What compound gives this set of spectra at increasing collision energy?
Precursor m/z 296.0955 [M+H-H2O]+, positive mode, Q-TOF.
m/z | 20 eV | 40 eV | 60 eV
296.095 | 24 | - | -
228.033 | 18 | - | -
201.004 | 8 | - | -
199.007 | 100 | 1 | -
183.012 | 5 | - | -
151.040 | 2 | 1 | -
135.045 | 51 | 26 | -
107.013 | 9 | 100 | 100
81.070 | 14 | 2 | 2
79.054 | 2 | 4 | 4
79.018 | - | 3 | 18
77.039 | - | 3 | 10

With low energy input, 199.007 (C8H7O4S+) is the prominent product ion; with high energy input, 107.013 (C6H3O2+) is.
Which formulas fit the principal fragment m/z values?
228.033 C9H10NO4S+; 199.007 C8H7O4S+; 135.045 C8H7O2+; 107.013 C6H3O2+; 81.070 C6H9+; 79.018 C5H3O+
So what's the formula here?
C14H19NO5S
Suggested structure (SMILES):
c1ccc(S(=O)(=O)NCC2CCCC2O)c2c1OCCO2
